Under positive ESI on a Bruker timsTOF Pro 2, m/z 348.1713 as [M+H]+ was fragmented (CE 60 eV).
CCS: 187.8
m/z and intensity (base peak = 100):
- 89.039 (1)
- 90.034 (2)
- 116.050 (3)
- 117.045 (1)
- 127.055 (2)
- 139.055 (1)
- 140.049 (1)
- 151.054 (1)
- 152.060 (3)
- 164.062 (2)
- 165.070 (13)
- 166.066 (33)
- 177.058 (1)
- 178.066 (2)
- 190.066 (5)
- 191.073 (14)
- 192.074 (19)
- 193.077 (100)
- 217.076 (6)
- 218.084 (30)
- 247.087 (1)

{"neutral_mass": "347.1634", "formula": "C21H21N3O2", "groups": "amide, benzene ring, morpholine, pyrazole", "smiles": "CC1COCCN1C(=O)c1cccc(-n2nccc2-c2ccccc2)c1"}
